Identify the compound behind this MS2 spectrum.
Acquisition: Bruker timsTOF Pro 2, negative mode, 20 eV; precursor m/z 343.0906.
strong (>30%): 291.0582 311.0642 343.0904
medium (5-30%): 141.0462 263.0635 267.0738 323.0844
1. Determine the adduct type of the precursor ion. [M-H]-
2. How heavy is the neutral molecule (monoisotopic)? 344.0972
3. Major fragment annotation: 323.0844 C18H12FN2O3-, 311.0642 C17H9F2N2O2-, 267.0738 C16H9F2N2-, 141.0462 C9H5N2-
4. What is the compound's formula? C18H14F2N2O3
5. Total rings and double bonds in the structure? 12
6. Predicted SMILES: COC(=O)C(NC(=O)c1cccc2[nH]ccc12)c1ccc(F)cc1F
7. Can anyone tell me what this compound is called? methyl 2-(2,4-difluorophenyl)-2-[(1H-indol-4-yl)formamido]acetate
